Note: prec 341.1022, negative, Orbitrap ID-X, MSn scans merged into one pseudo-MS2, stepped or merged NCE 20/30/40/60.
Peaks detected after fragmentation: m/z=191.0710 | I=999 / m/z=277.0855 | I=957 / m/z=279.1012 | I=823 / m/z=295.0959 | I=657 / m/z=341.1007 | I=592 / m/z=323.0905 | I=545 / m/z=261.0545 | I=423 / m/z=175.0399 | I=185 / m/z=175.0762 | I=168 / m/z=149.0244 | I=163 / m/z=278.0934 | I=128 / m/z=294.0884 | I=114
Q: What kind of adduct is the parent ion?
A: [M-H]-
Q: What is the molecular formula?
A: C19H18O6
Q: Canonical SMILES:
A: C12(O)C(C(=O)c3cccc(O)c3C1O)C1=C(CC(C)CC1=O)C1OC12
Q: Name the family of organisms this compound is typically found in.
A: Streptomycetaceae
